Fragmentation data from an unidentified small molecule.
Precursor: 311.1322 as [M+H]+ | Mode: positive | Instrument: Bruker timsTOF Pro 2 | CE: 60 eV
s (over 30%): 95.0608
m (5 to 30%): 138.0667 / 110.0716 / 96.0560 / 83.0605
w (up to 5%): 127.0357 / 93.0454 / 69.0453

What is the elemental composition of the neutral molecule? C14H16F2N4O2
Report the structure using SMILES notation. Cn1cc(CNC(=O)NCCOc2ccc(F)c(F)c2)cn1
Annotated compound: 1-[2-(3,4-difluorophenoxy)ethyl]-3-[(1-methyl-1H-pyrazol-4-yl)methyl]urea
